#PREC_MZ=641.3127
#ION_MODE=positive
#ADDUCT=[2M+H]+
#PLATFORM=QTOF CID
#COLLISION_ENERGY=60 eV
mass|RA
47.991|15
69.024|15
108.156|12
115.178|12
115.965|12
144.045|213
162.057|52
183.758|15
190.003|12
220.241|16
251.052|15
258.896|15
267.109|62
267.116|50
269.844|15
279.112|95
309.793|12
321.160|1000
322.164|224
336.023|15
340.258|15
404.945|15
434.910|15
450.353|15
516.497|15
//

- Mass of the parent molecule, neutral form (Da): 320.1525
- Composition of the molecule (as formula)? C20H20N2O2
- MS2 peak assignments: 321.160 C20H21N2O2+; 279.112 C17H15N2O2+; 144.045 C9H6NO+
- What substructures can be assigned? amide, methoxy, nitrile, benzene ring
- Structure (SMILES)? C(C#N)c1cccc(C(=O)N2CCCCc3c(OC)cccc32)c1
